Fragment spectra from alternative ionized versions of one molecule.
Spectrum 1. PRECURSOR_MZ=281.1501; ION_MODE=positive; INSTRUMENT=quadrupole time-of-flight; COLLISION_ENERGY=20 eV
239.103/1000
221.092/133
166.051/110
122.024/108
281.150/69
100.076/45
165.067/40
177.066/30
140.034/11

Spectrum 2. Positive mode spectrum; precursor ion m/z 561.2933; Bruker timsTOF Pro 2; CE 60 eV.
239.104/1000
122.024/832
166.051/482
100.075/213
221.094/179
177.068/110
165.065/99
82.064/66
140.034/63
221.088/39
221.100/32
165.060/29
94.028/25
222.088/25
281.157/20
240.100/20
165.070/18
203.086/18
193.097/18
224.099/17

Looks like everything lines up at 280.1428 from 281.1501 as [M+H]+; 280.1430 from 561.2933 as [2M+H]+ neutral.
formula: C14H20N2O4
fragments: from the [M+H]+ precursor, 239.103 C11H15N2O4+, 221.092 C11H13N2O3+, 166.051 C8H8NO3+, 122.024 C6H4NO2+, 100.076 C5H10NO+
smiles: CC(C)OCC1CN(C(=O)c2cc[nH]c(=O)c2)CCO1
